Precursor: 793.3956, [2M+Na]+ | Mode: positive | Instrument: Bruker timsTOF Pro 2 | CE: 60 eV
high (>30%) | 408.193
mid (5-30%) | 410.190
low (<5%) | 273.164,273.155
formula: C18H31N3O4S
